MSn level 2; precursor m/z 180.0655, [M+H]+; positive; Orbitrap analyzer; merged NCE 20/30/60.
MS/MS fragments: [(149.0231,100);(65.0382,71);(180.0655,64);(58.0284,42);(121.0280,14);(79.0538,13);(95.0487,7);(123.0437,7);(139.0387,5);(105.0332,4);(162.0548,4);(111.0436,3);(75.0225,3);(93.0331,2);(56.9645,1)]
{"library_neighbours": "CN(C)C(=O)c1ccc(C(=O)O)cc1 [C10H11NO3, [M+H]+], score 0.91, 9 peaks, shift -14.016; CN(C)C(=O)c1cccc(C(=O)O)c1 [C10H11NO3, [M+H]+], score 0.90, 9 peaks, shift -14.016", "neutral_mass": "179.0582", "formula": "C9H9NO3", "diagnostic_ions": "105.0332 = benzoyl", "rdbe": "6", "smiles": "CNC(=O)c1cccc(C(=O)O)c1", "name": "3-(methylcarbamoyl)benzoic Acid"}
